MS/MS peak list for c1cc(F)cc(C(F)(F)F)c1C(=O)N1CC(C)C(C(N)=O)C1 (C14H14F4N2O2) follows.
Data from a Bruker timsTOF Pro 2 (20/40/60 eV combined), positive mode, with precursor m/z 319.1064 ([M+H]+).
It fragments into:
Tall (30-100%)	163.017 [C7H3F4+] 191.012 [C8H3F4O+]
Medium (5-30%)	299.100 [C14H14F3N2O2+] 302.081 [C14H12F4NO2+] 319.107 [C14H15F4N2O2+]
Short (0-5%)	143.011 274.086 [C13H12F4NO+] 282.074 [C14H11F3NO2+]
Ion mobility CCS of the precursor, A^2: 160.6
